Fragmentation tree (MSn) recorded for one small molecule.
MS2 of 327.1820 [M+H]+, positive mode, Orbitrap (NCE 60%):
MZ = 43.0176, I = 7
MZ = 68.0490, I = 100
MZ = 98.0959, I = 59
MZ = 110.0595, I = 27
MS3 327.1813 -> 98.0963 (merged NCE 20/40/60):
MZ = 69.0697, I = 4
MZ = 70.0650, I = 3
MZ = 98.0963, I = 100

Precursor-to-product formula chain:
C18H23N4O2+ -(C12H11N3O2)-> C6H12N+
- Formula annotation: C18H22N4O2
- SMILES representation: Cc1noc(C)c1CN1CCC(COc2cc(C#N)ccn2)CC1
